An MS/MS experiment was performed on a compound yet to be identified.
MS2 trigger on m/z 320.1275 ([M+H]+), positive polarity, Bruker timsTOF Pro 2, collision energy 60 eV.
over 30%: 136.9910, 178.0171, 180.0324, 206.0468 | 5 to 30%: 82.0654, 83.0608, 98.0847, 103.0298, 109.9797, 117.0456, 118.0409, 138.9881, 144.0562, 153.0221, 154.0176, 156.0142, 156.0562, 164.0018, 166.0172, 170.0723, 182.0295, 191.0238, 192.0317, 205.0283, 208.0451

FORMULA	C15H18ClN5O
SMILES	C=CCNC(=O)CN1CCN(c2ncc(C#N)cc2Cl)CC1
